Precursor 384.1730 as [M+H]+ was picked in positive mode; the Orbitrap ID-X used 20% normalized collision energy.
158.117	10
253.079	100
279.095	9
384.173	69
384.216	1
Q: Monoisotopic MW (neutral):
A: 383.1667
Q: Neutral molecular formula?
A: C21H25N3O2S
Q: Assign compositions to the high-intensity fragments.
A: 279.095 C17H15N2S+; 253.079 C15H13N2S+; 158.117 C8H16NO2+
Q: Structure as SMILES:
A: OCCOCCN1CCN(C2=Nc3ccccc3Sc3ccccc32)CC1
Q: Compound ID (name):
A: quetiapine
